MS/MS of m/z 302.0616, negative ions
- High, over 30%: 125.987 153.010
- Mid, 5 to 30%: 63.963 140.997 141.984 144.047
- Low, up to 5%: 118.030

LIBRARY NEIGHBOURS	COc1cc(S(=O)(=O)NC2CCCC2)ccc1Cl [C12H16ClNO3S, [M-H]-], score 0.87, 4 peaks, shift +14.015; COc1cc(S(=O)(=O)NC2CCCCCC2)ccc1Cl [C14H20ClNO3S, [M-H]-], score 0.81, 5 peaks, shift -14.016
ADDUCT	[M-H]-
NEUTRAL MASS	303.0696
CANDIDATE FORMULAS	C9H16F3N3OS2 (+0.6 ppm), C13H18ClNO3S (-2.4 ppm), C10H17F3NO2PS (+6.3 ppm), C15H14NO4P (+9.3 ppm), C19H13NOS (-9.6 ppm); 55 CHNOPSFCl formulas within 10 ppm
FORMULA	C13H18ClNO3S
SMILES	COc1cc(S(=O)(=O)NC2CCCCC2)ccc1Cl
INSTRUMENT	Bruker timsTOF Pro 2
COLLISION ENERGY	60 eV
CCS	170.4
